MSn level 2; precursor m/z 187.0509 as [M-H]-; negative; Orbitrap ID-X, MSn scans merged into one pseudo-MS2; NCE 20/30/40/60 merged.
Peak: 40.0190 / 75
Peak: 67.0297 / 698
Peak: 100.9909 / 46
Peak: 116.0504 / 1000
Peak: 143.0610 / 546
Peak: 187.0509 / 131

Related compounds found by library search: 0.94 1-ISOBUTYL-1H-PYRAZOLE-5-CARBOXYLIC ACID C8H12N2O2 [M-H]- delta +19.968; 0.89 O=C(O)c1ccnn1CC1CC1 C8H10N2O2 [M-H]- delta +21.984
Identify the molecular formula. C10H8N2O2
Fragment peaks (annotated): 143.0610 C9H7N2-, 67.0297 C3H3N2-
What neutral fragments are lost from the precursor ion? CO2 (carbon dioxide) to 143.0610
Compound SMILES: O=C(O)c1cccc(-n2cccn2)c1
Putative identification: 3-(1H-pyrazol-1-yl)benzoic acid
